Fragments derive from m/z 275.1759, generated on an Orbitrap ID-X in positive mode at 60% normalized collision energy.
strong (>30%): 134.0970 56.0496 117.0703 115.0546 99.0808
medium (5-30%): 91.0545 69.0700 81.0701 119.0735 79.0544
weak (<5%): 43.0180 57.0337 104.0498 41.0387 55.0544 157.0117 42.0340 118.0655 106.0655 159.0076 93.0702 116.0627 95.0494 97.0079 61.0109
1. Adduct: [M+H]+
2. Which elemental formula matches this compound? C16H22N2O2
3. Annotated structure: O=C(NCC1CCOCC1)NC1(c2ccccc2)CC1
